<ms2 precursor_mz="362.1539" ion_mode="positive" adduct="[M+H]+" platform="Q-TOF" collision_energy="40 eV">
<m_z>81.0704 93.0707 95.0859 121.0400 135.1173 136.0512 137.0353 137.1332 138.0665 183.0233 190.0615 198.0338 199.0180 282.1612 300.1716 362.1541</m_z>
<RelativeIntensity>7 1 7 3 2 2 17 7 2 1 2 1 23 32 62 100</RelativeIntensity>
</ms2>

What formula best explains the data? C18H23N3O3S. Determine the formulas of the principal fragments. 282.1612 C17H20N3O+; 137.1332 C10H17+; 121.0400 C6H5N2O+; 95.0859 C7H11+; 81.0704 C6H9+. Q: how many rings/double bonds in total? 9. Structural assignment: C12CCCCC1CCC(c1nc(-c3ccnc(S(C)(=O)=O)c3)no1)C2.
